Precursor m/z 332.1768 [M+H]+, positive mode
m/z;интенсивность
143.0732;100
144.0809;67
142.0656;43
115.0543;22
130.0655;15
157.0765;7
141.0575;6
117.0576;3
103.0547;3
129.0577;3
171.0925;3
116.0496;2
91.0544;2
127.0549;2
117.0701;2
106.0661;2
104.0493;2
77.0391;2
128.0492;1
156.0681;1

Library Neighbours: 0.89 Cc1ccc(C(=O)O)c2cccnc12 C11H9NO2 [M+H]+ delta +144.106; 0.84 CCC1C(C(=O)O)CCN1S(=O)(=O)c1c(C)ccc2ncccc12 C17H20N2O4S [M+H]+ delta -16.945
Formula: C21H21N3O
Fragments: 144.0809 C10H10N+, 143.0732 C10H9N+, 142.0656 C10H8N+
Groups: lactam, tertiary amine, benzene ring, pyridine
Smiles: CN(Cc1cccc2cnccc12)C1CCN(c2ccccc2)C1=O
Instrument: Bruker timsTOF Pro 2
Collision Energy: 60 eV
Ccs: 184.6
